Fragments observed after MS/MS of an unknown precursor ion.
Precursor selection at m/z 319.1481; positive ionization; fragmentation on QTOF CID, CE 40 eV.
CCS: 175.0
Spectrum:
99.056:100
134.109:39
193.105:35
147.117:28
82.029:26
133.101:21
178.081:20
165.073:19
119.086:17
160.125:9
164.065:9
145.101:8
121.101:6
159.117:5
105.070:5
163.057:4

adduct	[M+H]+
neutral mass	318.1402
precursor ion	C17H23N2O2S+
fragments	193.105 C12H17S+, 134.109 C10H14+, 133.101 C10H13+, 99.056 C4H7N2O+, 82.029 C4H4NO+
formula	C17H22N2O2S
name	N-(3-methyl-1,2-oxazol-5-yl)-2-[(2,3,5,6-tetramethylphenyl)sulfanyl]propanamide
smiles	Cc1cc(NC(=O)C(C)Sc2c(C)c(C)cc(C)c2C)on1
